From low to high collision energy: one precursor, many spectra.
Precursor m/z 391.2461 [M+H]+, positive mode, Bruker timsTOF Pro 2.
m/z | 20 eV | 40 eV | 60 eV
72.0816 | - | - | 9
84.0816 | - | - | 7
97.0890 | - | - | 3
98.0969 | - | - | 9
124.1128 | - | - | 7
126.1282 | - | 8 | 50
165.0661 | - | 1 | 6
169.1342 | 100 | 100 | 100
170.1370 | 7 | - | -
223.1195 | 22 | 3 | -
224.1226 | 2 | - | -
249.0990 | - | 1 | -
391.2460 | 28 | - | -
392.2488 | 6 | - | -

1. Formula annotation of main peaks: 223.1195 C10H15N4O2+, 169.1342 C9H17N2O+, 126.1282 C8H16N+
2. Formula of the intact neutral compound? C19H30N6O3
3. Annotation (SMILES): CCN1CCC(CNC(=O)N2CC(N3CC(c4nc(C)no4)CC3=O)C2)CC1
